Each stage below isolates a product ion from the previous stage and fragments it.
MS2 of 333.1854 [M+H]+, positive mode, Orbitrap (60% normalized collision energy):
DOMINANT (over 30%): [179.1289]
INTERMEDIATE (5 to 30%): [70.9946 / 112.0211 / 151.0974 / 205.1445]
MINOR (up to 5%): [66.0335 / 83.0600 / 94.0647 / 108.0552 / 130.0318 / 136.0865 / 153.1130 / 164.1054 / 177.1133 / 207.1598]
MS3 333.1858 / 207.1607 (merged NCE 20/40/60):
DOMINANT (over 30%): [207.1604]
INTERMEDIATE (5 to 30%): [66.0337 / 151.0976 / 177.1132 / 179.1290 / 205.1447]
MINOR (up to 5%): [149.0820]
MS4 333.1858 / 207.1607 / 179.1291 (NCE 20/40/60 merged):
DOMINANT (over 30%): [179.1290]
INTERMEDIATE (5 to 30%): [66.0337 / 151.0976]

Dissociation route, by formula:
C16H25N6S+, minus C5H6N2S gives C11H19N4+, minus C2H4 gives C9H15N4+
- Anyone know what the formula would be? C16H24N6S
- Propose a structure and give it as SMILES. CCNc1cc(C)nc(N2CCN(Cc3csc(C)n3)CC2)n1
